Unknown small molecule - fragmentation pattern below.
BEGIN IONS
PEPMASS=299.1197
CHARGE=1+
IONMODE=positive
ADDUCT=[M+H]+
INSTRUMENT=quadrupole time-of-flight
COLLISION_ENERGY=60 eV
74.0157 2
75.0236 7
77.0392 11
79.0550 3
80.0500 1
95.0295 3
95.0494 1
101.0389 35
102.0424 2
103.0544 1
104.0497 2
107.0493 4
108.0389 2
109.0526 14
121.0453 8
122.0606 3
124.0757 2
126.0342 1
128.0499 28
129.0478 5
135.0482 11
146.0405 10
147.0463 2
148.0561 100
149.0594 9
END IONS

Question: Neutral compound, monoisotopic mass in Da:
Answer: 298.1118
Question: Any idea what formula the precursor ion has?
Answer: C17H16FN2O2+
Question: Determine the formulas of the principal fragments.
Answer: 148.0561 C9H7FN+, 128.0499 C9H6N+, 101.0389 C8H5+
Question: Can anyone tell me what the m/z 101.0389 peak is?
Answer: C8H5+
Question: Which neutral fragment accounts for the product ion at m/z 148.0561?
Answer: C8H9NO2
Question: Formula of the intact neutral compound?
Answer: C17H15FN2O2
Question: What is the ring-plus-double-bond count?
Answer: 11
Question: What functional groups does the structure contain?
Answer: amide; phenol; benzene ring; indole; aryl fluoride
Question: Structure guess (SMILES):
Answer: C(C(=O)Nc1ccc(C)c(O)c1)c1c[nH]c2cc(F)ccc12
